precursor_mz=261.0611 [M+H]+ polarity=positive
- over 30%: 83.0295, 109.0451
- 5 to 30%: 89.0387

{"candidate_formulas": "C9H10F2N4OS (-2.0 ppm), C12H9FN4S (+2.4 ppm), C6H11F3N4O2S (-6.4 ppm), C10H13ClN2O4 (-9.8 ppm); 34 CHNOPSFCl formulas within 10 ppm", "formula": "C12H9FN4S", "fragments": "109.0451 C7H6F+; 89.0387 C7H5+", "smiles": "Fc1cccc(CSc2ncnc3[nH]cnc23)c1", "name": "6-{[(3-fluorophenyl)methyl]sulfanyl}-9H-purine", "instrument": "Bruker timsTOF Pro 2", "collision_energy": "60 eV", "ccs": "158.5"}
